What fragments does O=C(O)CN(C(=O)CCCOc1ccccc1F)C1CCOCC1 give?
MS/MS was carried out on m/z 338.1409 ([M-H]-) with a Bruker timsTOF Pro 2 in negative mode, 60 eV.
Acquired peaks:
91.0192:109, 111.0251:999, 158.0824:114
Ion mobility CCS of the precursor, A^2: 183.2
